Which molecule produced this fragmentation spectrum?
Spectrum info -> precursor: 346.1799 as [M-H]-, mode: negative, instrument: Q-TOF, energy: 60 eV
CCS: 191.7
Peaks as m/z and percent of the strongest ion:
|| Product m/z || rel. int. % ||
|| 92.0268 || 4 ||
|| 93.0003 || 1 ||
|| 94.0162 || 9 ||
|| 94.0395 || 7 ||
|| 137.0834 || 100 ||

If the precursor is [M-H]-, then M = 346.1799 + 1.0073 = 347.1872 Da.
Of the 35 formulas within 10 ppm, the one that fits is C16H22FN7O (+0.5 ppm, RDBE 9).
Assign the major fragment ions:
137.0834 C6H9N4-, loss of C10H12FN3O
94.0395 C4H4N3-, loss of C12H17FN4O
Our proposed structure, CN(CC1CC(F)CN1c1ccnc(N(C)C)n1)C(=O)c1cn[nH]c1, matches the formula C16H22FN7O.
